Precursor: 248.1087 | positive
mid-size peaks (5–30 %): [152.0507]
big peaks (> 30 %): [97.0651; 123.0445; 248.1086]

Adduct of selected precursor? [M+H]+. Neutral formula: C14H14FNO2. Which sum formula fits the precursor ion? C14H15FNO2+. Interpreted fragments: 152.0507 C8H7FNO+; 123.0445 C7H7O2+; 97.0651 C6H9O+. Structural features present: amide, benzene ring, furan, aryl fluoride. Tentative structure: Cc1ccc(NC(=O)c2cc(C)oc2C)c(F)c1. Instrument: Bruker timsTOF Pro 2. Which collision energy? 20 eV. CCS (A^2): 155.1.
